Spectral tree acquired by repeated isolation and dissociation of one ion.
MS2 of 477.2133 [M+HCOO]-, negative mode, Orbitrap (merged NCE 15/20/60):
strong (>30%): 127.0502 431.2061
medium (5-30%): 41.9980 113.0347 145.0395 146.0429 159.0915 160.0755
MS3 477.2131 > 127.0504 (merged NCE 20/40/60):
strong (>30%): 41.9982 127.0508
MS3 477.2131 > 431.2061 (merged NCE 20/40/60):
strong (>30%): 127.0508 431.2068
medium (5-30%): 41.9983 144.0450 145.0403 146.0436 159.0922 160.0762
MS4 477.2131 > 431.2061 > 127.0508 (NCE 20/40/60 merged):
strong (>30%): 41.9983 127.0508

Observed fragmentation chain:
C26H29N4O5- -(C21H22N2O3)-> C5H7N2O2-
C26H29N4O5- -(CH2O2)-> C25H27N4O3- -(C20H20N2O)-> C5H7N2O2-
1. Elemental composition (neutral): C25H28N4O3
2. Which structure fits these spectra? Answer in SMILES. c1c(OC)ccc2c1cc(C(=O)NC(CC)C(=O)NCCc1c[nH]c3ccccc13)n2C
